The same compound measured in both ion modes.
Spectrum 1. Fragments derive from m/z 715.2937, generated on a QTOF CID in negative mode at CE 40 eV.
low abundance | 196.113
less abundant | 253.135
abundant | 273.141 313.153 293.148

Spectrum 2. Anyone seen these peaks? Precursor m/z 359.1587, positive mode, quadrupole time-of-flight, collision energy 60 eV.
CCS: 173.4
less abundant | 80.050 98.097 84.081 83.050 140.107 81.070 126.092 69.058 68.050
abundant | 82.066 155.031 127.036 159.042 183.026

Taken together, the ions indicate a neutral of 358.1505 from 715.2937 as [2M-H]-; 358.1514 from 359.1587 as [M+H]+.
Q: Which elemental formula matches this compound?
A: C17H21F3N2O3
Q: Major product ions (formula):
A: from the [M+H]+ precursor, 159.042 C8H6F3+, 155.031 C8H5F2O+, 98.097 C6H12N+, 84.081 C5H10N+, 82.066 C5H8N+
Q: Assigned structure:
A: CNC(=O)CC1CCN(C(C(=O)O)c2ccccc2C(F)(F)F)CC1
